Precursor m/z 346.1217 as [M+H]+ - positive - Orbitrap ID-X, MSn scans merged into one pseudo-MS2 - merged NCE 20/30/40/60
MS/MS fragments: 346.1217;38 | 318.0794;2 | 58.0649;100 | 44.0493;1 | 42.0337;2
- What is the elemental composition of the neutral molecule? C17H19N3O3S
- Product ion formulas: 58.0649 C3H8N+
- Which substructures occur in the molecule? tertiary amine, aniline nitrogen, sulfonamide, benzene ring
- Structure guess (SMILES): Cc1ccc(S(=O)(=O)Nc2ccc3onc(CN(C)C)c3c2)cc1
